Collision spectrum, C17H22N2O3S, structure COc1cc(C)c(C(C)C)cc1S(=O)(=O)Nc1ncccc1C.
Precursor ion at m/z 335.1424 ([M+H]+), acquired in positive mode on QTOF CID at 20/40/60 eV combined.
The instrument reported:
(77.0387 145) = C6H5+
(79.0544 94)
(80.0496 64) = C5H6N+
(91.0548 194) = C7H7+
(93.0704 101) = C7H9+
(103.0547 68) = C8H7+
(105.0704 732) = C8H9+
(107.0563 69)
(108.0686 172) = C6H8N2+
(109.0669 61)
(121.0653 272) = C8H9O+
(133.0652 180)
(133.1018 150) = C10H13+
(135.0810 54)
(148.0889 46) = C10H12O+
(149.0963 77) = C10H13O+
(163.1120 64) = C11H15O+
(179.1071 153)
(227.0744 499) = C11H15O3S+
(335.1434 999) = C17H23N2O3S+
